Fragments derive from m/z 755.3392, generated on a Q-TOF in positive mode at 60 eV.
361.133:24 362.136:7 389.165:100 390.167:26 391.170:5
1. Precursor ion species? [2M+Na]+
2. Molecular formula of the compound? C22H23FN2O2
3. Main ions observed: 361.133 C20H19FN2NaO2+
4. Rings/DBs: 12
5. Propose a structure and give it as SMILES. C1CC(=O)N(Cc2cccc(NC(=O)C3(c4cccc(F)c4)CCC3)c2)C1
